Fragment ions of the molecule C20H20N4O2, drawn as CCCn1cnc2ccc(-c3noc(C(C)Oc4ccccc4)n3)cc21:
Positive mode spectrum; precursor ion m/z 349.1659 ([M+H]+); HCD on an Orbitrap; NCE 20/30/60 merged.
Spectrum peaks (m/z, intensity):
big peaks, >30%: 186.1027 255.1241 [C14H15N4O+] 256.1318 349.1658 [C20H21N4O2+]. mid-size peaks, 5-30%: 144.0557 213.0773 [C11H9N4O+]. small peaks, <5%: 159.0667 [C8H7N4+].
